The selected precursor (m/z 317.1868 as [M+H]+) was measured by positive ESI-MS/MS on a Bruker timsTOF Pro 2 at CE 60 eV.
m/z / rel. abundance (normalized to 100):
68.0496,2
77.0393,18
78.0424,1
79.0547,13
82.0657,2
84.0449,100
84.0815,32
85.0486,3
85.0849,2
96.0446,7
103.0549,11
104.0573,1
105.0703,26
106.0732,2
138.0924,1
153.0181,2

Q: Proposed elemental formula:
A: C18H24N2O3
Q: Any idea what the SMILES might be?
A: O=C1CCC(C(=O)N2CCC(OCCc3ccccc3)CC2)N1
